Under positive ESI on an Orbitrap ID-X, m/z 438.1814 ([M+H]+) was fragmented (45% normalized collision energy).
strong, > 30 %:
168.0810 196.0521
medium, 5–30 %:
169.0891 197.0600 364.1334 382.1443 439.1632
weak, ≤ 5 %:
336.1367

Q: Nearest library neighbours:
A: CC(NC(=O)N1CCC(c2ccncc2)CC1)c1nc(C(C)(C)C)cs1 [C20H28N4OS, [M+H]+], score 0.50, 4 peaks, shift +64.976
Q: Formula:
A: C27H23N3O3
Q: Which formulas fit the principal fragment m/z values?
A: 364.1334 C25H18NO2+, 197.0600 C13H9O2+, 196.0521 C13H8O2+, 169.0891 C12H11N+, 168.0810 C12H10N+
Q: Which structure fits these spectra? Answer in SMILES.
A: CN(Cc1cccc(-c2ccncc2)c1)C(=O)Oc1ccc(-c2ccc(C(N)=O)cc2)cc1
